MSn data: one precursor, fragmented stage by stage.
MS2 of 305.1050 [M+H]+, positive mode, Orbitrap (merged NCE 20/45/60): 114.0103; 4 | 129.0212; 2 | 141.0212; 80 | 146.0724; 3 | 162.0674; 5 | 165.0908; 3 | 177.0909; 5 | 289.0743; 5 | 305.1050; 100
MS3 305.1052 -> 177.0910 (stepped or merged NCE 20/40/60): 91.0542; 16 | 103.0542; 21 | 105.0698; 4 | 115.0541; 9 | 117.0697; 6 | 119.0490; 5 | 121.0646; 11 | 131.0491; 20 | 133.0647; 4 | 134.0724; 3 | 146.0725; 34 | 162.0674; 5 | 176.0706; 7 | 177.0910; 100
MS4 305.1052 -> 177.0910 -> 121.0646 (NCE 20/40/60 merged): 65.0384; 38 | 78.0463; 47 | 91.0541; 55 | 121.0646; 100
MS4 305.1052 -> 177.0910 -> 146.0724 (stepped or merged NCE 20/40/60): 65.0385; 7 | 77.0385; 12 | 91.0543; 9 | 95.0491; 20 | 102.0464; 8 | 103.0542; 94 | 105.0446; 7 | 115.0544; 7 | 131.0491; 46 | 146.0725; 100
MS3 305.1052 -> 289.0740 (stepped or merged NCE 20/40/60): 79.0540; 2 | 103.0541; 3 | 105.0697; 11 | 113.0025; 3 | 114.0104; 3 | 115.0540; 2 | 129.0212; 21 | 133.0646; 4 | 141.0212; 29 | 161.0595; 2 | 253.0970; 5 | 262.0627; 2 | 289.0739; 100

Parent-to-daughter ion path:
C16H18ClN2O2+ -(C5H5ClN2)-> C11H13O2+ -(C3H4O)-> C8H9O+
C16H18ClN2O2+ -(C5H5ClN2)-> C11H13O2+ -(CH3O)-> C10H10O+
C16H18ClN2O2+ -(CH4)-> C15H14ClN2O2+
1. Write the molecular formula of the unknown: C16H17ClN2O2
2. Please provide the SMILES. COc1cc2c(cc1OC)CN(c1ccncc1Cl)CC2
